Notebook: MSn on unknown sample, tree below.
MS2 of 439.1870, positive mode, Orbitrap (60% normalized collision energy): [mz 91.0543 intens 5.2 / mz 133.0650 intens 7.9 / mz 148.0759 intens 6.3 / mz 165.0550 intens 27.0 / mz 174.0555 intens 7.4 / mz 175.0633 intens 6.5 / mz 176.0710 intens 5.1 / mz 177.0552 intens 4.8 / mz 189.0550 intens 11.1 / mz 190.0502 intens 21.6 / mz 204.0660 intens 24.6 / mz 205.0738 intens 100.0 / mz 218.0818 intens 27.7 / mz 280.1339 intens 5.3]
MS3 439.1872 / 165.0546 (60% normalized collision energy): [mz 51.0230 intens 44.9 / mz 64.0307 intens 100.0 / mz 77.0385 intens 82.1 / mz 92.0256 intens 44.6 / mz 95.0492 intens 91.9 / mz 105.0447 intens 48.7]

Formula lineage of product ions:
C24H27N2O6+, minus C15H18N2O3 gives C9H9O3+
Selected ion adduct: [M+H]+
Q: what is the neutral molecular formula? C24H26N2O6
Classification: Organoheterocyclic compounds > Benzodioxoles
Name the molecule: Brasiliamide A
Q: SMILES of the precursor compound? O=C(C)NC=C(Cc1cc(OC)c2c(c1)OCO2)N(CC(=O)Cc1ccccc1)C(C)=O
